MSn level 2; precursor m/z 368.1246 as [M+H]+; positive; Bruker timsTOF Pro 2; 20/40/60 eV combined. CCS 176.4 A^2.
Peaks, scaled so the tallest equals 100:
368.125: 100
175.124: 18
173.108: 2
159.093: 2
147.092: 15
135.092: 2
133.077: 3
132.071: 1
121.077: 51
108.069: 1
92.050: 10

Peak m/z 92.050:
C6H6N+
For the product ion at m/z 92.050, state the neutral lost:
C11H14F2N2O2S
Top-ranked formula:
C17H19F2N3O2S
Ring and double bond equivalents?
9
Groups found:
sulfonamide, benzene ring, pyridine, piperidine, aryl fluoride
Structure, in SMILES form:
Cc1cccc(N2CCC(NS(=O)(=O)c3cccc(F)c3F)CC2)n1
Which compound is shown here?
2,3-difluoro-N-[1-(6-methylpyridin-2-yl)piperidin-4-yl]benzene-1-sulfonamide
